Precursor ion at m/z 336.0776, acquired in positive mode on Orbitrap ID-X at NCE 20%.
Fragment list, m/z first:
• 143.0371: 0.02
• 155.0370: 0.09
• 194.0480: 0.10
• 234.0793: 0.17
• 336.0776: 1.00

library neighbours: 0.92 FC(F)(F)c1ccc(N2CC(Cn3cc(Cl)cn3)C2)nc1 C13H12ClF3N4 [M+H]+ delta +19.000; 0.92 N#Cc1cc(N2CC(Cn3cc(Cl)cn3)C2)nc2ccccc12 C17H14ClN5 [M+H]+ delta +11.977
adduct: [M+H]+
formula: C15H15Cl2N5
fragments: 234.0793 C12H13ClN3+, 194.0480 C9H9ClN3+, 155.0370 C7H8ClN2+
smiles: Cc1nc(N2CC(Cn3cc(Cl)cn3)C2)c(C#N)c(C)c1Cl
